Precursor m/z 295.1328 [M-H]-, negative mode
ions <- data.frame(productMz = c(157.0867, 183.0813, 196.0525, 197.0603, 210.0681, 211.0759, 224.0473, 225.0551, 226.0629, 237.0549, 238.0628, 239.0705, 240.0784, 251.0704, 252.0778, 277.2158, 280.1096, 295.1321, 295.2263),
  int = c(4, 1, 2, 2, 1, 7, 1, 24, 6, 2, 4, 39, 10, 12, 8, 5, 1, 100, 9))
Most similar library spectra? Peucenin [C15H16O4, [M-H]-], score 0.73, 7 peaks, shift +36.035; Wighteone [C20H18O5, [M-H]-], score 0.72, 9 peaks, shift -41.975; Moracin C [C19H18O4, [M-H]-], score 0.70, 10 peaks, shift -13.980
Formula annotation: C19H20O3
Top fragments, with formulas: 240.0784 C15H12O3-, 239.0705 C15H11O3-, 225.0551 C14H9O3-
What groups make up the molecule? phenol; benzene ring; furan; prenyl
Name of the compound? 3,9-dimethyl-8-(3-methylbut-2-enyl)dibenzouran-1,7-diol
Which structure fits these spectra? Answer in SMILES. C(Cc1c(O)cc2oc3cc(C)cc(O)c3c2c1C)=C(C)C
Instrument: Orbitrap ID-X
Energy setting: merged NCE 20/45/60
